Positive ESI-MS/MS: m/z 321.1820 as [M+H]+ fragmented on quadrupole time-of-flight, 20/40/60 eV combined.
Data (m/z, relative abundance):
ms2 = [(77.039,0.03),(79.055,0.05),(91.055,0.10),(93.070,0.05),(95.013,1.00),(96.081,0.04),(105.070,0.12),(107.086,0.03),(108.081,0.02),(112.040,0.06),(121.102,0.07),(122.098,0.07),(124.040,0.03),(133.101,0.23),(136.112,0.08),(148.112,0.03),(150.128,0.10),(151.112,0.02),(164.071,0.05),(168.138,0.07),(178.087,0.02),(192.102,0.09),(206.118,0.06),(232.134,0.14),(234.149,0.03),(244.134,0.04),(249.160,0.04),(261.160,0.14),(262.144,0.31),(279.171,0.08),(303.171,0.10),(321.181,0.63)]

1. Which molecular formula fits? C17H24N2O4
2. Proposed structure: CC(=O)NC1CCOC(C2CCCCN2C(=O)c2ccco2)C1
